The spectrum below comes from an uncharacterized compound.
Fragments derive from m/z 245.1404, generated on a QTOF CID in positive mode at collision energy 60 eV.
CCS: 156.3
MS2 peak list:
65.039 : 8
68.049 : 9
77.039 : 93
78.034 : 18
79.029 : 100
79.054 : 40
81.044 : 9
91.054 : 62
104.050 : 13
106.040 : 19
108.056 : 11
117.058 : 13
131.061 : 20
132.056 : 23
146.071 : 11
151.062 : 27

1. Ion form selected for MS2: [M+H]+
2. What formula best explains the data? C13H16N4O
3. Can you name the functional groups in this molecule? amide, aniline nitrogen, pyrrolidine
4. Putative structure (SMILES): NC(=O)c1ccc(N2CC3CC=CCC3C2)nn1
